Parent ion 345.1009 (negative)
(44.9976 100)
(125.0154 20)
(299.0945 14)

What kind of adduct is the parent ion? [M+HCOO]-. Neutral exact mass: 300.1029. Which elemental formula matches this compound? C17H17ClN2O. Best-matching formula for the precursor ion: C18H18ClN2O3-. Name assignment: 2-(4-chlorophenyl)-N-[(5-cyclopropylpyridin-3-yl)methyl]acetamide. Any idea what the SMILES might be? O=C(Cc1ccc(Cl)cc1)NCc1cncc(C2CC2)c1. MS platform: Orbitrap ID-X. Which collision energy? stepped or merged NCE 15/20/60.
